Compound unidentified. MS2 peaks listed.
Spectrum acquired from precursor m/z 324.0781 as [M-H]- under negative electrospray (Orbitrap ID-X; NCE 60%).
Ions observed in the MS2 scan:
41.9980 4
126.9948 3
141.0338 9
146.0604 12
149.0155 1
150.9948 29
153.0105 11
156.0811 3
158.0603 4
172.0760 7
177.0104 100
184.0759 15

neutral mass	325.0870
precursor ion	C19H15ClNO2-
fragments	184.0759 C12H10NO-; 177.0104 C10H6ClO-; 150.9948 C8H4ClO-
diagnostic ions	41.9980 = cyanate
formula	C19H16ClNO2
rdbe	12
groups	amide; benzene ring; aryl chloride
smiles	Cc1cccc(C)c1NC(=O)C1=Cc2cc(Cl)ccc2OC=C1
